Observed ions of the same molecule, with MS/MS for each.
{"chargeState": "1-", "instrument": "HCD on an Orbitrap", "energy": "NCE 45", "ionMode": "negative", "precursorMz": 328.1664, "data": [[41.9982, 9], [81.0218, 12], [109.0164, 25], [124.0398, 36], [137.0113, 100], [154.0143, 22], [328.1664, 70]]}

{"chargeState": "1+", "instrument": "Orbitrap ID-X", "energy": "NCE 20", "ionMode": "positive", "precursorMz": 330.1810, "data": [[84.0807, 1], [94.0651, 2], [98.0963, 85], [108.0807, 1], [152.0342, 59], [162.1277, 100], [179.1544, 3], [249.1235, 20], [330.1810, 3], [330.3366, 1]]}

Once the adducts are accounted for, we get 329.1737 from 328.1664 as [M-H]-, 329.1737 from 330.1810 as [M+H]+.
1. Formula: C18H23N3O3
2. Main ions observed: from the [M+H]+ precursor, 249.1235 C13H17N2O3+; 179.1544 C11H19N2+; 162.1277 C11H16N+; 152.0342 C7H6NO3+; 98.0963 C6H12N+
3. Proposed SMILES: COc1cc(=O)[nH]cc1C(=O)N1CCCCCC1c1cccn1C
